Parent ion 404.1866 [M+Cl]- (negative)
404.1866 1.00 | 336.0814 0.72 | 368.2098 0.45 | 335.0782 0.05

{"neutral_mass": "369.2165", "candidate_formulas": "C14H33Cl2N7 (-0.7 ppm), C20H27N5O2 (+2.0 ppm), C14H29F2N5O4 (-4.2 ppm); 17 CHNOPSFCl formulas within 5 ppm", "formula": "C20H27N5O2", "precursor_ion": "C20H27ClN5O2-", "fragments": "368.2098 C20H26N5O2-", "smiles": "C(NC(=O)CC(C)NC(=O)C1CCCCC1)c1cccnc1-n1ccnc1", "instrument": "Orbitrap ID-X", "collision_energy": "15% (normalized)"}
